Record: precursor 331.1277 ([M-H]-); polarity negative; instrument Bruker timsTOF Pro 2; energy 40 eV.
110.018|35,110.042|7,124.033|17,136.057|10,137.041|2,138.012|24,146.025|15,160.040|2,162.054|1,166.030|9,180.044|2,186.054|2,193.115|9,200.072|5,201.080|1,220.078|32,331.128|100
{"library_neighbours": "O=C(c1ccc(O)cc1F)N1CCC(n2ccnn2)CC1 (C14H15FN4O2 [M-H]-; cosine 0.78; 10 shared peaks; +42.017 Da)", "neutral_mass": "332.1336", "candidate_formulas": "C10H25N2O8P (+0.4 ppm), C13H24N4O2S2 (+2.7 ppm), C18H18F2N2O2 (+4.0 ppm), C17H26ClFOS (-8.2 ppm), C13H21FN4O3S (+9.4 ppm); 61 CHNOPSFCl formulas within 10 ppm", "formula": "C18H18F2N2O2", "precursor_ion": "C18H17F2N2O2-", "fragments": "220.078 C12H11FNO2-; 146.025 C8H4NO2-; 138.012 C7H3FO2-; 124.033 C7H5FO-; 110.018 C6H3FO-", "smiles": "O=C(c1ccc(O)cc1F)N1CCC(Nc2ccc(F)cc2)CC1"}
